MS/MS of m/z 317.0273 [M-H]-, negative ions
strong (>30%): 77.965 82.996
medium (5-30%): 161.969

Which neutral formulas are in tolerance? C11H14N2O5S2 (+0.5 ppm), C11H11F5O3S (-1.0 ppm), C13H15ClO5S (+5.4 ppm); 92 CHNOPSFCl formulas within 10 ppm. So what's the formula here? C11H14N2O5S2. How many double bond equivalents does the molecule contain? 6. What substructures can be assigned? carboxylic acid, amide, sulfonamide, thiophene. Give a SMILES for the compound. O=C(CNS(=O)(=O)c1cccs1)NC1CC(C(=O)O)C1. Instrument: Bruker timsTOF Pro 2. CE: 60 eV. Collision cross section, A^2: 171.1.
